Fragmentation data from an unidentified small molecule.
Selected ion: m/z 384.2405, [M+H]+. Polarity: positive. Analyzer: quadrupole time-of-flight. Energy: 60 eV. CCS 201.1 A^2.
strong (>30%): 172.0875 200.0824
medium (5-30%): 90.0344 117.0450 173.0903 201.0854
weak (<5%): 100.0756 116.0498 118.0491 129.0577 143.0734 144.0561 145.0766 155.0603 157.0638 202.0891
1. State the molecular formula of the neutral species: C21H29N5O2
2. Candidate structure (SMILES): CCc1nc(-c2ccc(C(=O)N3CCCC(CN4CCOCC4)C3)cc2)n[nH]1
